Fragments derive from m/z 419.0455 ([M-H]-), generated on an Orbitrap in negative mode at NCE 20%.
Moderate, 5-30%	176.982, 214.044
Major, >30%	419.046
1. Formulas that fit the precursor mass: C10H16F4O13 (+0.2 ppm), C16H8F4N8S (-0.2 ppm), C18H14F2N4O2S2 (+0.4 ppm); 152 CHNOPSFCl formulas within 5 ppm
2. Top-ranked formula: C18H14F2N4O2S2
3. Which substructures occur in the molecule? sulfonamide, benzene ring, imidazole, aryl fluoride
4. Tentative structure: Cc1nn2c(CNS(=O)(=O)c3cc(F)cc(F)c3)c(-c3ccccc3)nc2s1
5. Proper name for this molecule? 3,5-DIFLUORO-N-({2-METHYL-6-PHENYLIMIDAZO[2,1-B][1,3,4]THIADIAZOL-5-YL}METHYL)BENZENE-1-SULFONAMIDE
